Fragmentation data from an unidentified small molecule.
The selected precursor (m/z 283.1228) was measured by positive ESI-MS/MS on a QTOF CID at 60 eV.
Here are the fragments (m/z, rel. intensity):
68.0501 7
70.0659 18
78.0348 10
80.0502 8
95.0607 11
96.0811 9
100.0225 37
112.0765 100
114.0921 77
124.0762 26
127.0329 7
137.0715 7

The [M+H]+ assignment implies a neutral mass of 283.1228 - 1.0073 = 282.1155 Da.
24 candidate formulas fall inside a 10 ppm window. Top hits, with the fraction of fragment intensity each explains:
C12H18N4O2S +1.7 ppm, 100%
C9H19FN4O3S -2.4 ppm, 98%
C7H13F3N8O -3.3 ppm, 86%
C10H23N2O3PS -4.2 ppm, 95%
Formula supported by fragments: C12H18N4O2S, +1.7 ppm, RDBE 6.
Can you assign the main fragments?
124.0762 C7H10NO+, loss of C5H9N3OS
114.0921 C6H12NO+, loss of C6H7N3OS
112.0765 C6H10NO+, loss of C6H9N3OS
96.0811 C6H10N+, loss of C6H9N3O2S
95.0607 C5H7N2+, loss of C7H12N2O2S
78.0348 C5H4N+, loss of C7H15N3O2S
70.0659 C4H8N+, loss of C8H11N3O2S
Here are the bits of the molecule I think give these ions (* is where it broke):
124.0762 *CCN1CCCC(*)C1=O
112.0765 *CN1CCCC(*)C1=O
Best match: O=C1C(Nc2nc(C3CC3)ns2)CCCN1CCO [C12H18N4O2S]
